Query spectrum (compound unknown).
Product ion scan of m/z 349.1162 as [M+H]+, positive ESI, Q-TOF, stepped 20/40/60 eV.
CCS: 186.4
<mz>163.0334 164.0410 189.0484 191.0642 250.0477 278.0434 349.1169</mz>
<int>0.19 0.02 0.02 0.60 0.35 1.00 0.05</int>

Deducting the [M+H]+ adduct from the precursor gives 349.1162 - 1.0073 = 348.1089 Da.
Candidate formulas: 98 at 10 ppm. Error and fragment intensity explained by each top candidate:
C18H15F3N2O2 +1.0 ppm, 100%
C12H17FN4O7 +2.3 ppm, 100%
C16H20N4OS2 +3.1 ppm, 100%
C13H16ClF3N6 +3.5 ppm, 100%
Candidates C16H20N4OS2 and C18H15F3N2O2 explain the spectrum equally; C16H20N4OS2 is correct (+3.1 ppm, RDBE 9).
Taking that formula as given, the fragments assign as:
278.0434 C12H12N3OS2+, loss of C4H9N
250.0477 C11H12N3S2+, loss of C5H9NO
191.0642 C10H11N2S+, loss of C6H10N2OS
Structural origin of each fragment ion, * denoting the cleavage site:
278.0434 *C(=O)CSc1nc(N)c2c3c(sc2n1)CCCC3
250.0477 *CSc1nc(N)c2c3c(sc2n1)CCCC3
191.0642 *c1nc(*)c2c3c(sc2n1)CCCC3
Compound: Nc1nc(SCC(=O)NCC2CC2)nc2sc3c(c12)CCCC3; Formula: C16H20N4OS2
